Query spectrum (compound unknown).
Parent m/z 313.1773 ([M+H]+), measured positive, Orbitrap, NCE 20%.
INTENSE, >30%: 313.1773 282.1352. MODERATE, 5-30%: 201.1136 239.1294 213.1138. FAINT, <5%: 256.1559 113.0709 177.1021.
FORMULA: C16H20N6O
GROUPS: urea; pyridine; pyrimidine
SMILES: CNC(=O)NC1CN(c2nc(-c3ccncc3)nc(C)c2C)C1
